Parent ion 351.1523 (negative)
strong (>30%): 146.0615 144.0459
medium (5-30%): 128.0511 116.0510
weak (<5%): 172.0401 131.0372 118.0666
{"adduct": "[M-H]-", "formula": "C21H21FN2O2", "groups": "amide, lactam, benzene ring, aryl fluoride", "smiles": "O=C(CC1C(=O)Nc2ccccc21)NC1CCC(c2cccc(F)c2)C1", "name": "N-[3-(3-fluorophenyl)cyclopentyl]-2-(2-oxo-2,3-dihydro-1H-indol-3-yl)acetamide", "instrument": "Bruker timsTOF Pro 2", "collision_energy": "40 eV", "ccs": "187.3"}
